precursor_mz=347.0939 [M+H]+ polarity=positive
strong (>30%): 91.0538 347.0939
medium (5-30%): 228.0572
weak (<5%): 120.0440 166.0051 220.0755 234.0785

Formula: C21H15ClN2O
Fragments: 234.0785 C15H10N2O+; 220.0755 C15H10NO+; 91.0538 C7H7+
Diagnostic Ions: 91.0538 = benzyl/tropylium
Smiles: O=c1c2ccccc2nc(Cc2ccccc2)n1-c1ccccc1Cl
Name: 2-benzyl-3-(2-chlorophenyl)-4(3H)-quinazolinone
Instrument: Orbitrap ID-X
Collision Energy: merged NCE 15/20/60
